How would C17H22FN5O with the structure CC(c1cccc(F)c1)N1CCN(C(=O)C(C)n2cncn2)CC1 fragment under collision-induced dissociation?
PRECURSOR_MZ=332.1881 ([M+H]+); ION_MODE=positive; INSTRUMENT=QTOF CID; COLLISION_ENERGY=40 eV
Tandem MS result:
strong (>30%): 123.0611 [C8H8F+] 103.0548 [C8H7+] 113.1081 [C6H13N2+]
medium (5-30%): 85.0769 [C4H9N2+] 141.1026 [C7H13N2O+] 210.1352 [C9H16N5O+] 77.0392
Collision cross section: 174.4
